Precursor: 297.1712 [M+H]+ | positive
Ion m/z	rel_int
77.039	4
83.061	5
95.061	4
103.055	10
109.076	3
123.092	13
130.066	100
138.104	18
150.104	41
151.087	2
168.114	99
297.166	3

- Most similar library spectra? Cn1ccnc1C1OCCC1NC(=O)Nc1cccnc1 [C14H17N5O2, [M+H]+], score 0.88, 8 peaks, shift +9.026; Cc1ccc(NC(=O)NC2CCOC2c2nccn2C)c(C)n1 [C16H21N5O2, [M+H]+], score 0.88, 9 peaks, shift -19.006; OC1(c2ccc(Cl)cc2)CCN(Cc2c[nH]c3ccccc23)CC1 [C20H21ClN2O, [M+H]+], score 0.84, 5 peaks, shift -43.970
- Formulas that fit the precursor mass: C17H20N4O (+0.7 ppm), C14H21FN4O2 (-3.1 ppm), C14H26F2O2S (+6.0 ppm), C11H22F2N4O3 (-7.0 ppm), C13H26ClFN2O2 (-9.3 ppm); 20 CHNOPSFCl formulas within 10 ppm
- Which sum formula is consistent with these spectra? C17H20N4O
- Precursor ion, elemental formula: C17H21N4O+
- Are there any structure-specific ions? 77.039 = phenyl
- Deduced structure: Cn1ccnc1C1OCCC1NCc1cccc2cc[nH]c12
- Give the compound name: (2S,3S)-N-[(1H-indol-7-yl)methyl]-2-(1-methyl-1H-imidazol-2-yl)oxolan-3-amine
- Which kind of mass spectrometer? Bruker timsTOF Pro 2
- Which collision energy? 20/40/60 eV combined
- Collision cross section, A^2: 162.9
